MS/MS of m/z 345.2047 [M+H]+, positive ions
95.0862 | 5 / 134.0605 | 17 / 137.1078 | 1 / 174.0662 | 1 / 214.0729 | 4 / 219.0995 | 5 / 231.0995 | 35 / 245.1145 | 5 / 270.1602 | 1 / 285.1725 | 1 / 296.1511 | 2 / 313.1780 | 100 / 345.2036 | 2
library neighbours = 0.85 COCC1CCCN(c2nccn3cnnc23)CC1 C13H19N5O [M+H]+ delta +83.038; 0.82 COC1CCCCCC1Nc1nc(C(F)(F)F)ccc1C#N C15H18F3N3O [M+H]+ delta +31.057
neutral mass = 344.1961
candidate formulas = C16H29ClN4O2 (-1.4 ppm), C9H29ClN10S (-3.4 ppm), C17H24N6O2 (+3.9 ppm), C12H22F2N10 (-6.6 ppm), C12H24F4N6O (+7.7 ppm); 36 CHNOPSFCl formulas within 10 ppm
formula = C17H24N6O2
smiles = COC1(C)CCCN(c2nnnn2Cc2cccc(C(N)=O)c2)CC1
instrument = Bruker timsTOF Pro 2
collision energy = 20 eV
ccs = 178.2
